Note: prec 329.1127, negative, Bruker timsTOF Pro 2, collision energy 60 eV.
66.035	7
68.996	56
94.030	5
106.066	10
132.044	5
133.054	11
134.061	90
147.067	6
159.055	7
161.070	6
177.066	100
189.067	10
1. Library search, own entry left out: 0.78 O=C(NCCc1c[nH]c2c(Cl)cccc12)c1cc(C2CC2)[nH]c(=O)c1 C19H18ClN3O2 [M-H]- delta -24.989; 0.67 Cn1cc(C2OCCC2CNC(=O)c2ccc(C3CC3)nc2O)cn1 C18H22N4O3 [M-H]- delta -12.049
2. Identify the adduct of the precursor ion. [M-H]-
3. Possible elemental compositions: C11H19N6O4P (-1.7 ppm), C13H22F3O4P (-2.4 ppm), C15H17F3N2O3 (+2.6 ppm), C20H23ClS (-2.8 ppm), C17H18N2O5 (-4.8 ppm); 68 CHNOPSFCl formulas within 10 ppm
4. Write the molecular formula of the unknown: C15H17F3N2O3
5. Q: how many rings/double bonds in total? 7
6. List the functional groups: amide; alcohol; pyridine; piperidine; trifluoromethyl
7. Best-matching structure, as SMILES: [nH]1c(C2CC2)cc(C(=O)N2CCC(O)(C(F)(F)F)CC2)cc1=O
